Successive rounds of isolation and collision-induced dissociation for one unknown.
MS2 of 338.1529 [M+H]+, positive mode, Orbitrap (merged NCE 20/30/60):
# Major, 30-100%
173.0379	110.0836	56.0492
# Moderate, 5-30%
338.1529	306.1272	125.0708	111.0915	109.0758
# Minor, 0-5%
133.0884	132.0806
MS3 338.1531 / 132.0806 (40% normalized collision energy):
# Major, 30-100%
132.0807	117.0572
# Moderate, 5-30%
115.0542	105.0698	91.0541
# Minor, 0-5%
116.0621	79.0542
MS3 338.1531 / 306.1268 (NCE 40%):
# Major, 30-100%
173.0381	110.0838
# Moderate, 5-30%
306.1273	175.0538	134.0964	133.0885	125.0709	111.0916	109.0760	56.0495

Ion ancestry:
C16H24N3O3S+, minus C7H14N2O3S gives C9H10N+
C16H24N3O3S+, minus CH4O gives C15H20N3O2S+
Determine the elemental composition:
C16H23N3O3S
SMILES:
COC(CNS(=O)(=O)c1c(C)nn(C)c1C)c1ccccc1C
